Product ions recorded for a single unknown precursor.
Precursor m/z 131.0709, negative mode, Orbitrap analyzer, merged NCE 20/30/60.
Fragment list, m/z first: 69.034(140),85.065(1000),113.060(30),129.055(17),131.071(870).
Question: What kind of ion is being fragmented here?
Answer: [M-H]-
Question: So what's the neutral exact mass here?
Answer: 132.0786
Question: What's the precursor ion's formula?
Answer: C6H11O3-
Question: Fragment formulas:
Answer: 113.060 C6H9O2-; 85.065 C5H9O-; 69.034 C4H5O-
Question: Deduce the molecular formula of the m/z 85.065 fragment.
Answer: C5H9O-
Question: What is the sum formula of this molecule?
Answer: C6H12O3
Question: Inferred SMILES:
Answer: CC(C)CC(O)C(=O)O
Question: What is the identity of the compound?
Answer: (R)-2-Hydroxy-4-methylpentanoic acid
Question: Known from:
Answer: Homo sapiens, Annona muricata
